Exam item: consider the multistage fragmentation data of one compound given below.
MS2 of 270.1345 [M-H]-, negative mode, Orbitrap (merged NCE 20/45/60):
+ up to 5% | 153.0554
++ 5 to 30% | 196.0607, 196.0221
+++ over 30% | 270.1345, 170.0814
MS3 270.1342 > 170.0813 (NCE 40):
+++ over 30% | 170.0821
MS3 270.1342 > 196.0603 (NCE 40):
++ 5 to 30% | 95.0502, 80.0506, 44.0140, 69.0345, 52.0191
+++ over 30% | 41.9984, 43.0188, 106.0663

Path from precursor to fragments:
C13H20NO5- -(C5H8O2)-> C8H12NO3-
C13H20NO5- -(C4H10O)-> C9H10NO4-
Q: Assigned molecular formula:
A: C13H21NO5
Q: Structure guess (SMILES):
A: CC(C)(C)OC(=O)N1C2CCC(C(O)C2)C1C(=O)O
